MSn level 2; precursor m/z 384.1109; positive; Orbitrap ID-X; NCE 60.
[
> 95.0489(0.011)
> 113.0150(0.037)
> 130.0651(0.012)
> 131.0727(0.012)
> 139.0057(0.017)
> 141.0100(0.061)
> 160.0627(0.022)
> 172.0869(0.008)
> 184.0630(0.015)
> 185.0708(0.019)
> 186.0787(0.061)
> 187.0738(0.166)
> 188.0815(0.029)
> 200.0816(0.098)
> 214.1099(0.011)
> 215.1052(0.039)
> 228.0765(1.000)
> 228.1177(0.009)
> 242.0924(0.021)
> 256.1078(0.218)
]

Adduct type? [M+H]+
Monoisotopic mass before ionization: 383.1037
Neutral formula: C20H18ClN3O3
Which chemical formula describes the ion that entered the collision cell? C20H19ClN3O3+
What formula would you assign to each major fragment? 256.1078 C14H14N3O2+, 228.0765 C12H10N3O2+, 187.0738 C10H9N3O+
2D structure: CCOc1ccc(-c2cccc(NC(=O)COc3ccc(Cl)cc3)c2)nn1
